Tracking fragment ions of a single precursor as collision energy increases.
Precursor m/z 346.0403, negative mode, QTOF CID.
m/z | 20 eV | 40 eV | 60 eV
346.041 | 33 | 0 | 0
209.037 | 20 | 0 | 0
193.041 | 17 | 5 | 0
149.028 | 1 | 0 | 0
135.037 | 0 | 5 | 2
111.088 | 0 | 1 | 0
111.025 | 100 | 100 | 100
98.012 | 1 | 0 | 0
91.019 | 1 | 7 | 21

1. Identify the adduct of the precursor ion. [M-H]-
2. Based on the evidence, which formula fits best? C16H11ClFN3O3
3. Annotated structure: O=C(COc1ccc(F)cc1)Nc1nonc1-c1ccc(Cl)cc1
